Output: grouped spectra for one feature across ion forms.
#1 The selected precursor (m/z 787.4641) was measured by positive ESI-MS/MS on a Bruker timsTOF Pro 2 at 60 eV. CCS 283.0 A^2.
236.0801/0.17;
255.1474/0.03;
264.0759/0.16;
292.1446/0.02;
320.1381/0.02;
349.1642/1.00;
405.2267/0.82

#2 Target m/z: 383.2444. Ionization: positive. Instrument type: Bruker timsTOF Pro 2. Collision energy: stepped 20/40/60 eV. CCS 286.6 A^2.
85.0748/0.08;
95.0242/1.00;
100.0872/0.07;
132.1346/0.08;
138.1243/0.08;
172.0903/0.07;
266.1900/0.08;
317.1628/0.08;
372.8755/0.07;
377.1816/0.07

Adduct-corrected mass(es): 382.2374 from 787.4641 as [2M+Na]+; 382.2371 from 383.2444 as [M+H]+.
Give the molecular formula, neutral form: C22H30N4O2. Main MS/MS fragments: from the [2M+Na]+ precursor, 405.2267 C22H30N4NaO2+; 349.1642 C18H22N4NaO2+; 264.0759 C15H10N3O2+; 255.1474 C14H20N2NaO+; 236.0801 C12H11N3NaO+. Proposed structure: CC(C)(C)n1nccc1C(=O)NC(Cc1ccccc1)C(=O)N1CCCCC1.
